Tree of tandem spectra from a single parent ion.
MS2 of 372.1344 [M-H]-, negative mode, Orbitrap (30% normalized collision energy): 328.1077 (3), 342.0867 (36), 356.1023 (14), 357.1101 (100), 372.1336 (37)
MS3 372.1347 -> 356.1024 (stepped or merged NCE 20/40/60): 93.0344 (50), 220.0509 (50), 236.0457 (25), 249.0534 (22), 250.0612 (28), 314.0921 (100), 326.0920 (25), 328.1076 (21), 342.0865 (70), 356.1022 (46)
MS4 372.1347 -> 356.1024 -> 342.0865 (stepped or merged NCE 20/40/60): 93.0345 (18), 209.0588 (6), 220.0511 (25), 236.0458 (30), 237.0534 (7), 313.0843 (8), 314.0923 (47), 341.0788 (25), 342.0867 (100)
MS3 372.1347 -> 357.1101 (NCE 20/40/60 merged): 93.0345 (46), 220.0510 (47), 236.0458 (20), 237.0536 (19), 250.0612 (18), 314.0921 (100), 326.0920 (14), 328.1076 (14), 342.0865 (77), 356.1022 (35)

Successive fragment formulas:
C22H18N3O3- -(CH4)-> C21H14N3O3- -(CH2)-> C20H12N3O3-
C22H18N3O3- -(CH3)-> C21H15N3O3-
What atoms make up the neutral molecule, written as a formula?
C22H19N3O3
Structure, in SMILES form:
COc1cc2ncnc(Nc3ccc(Oc4ccccc4)cc3)c2cc1OC
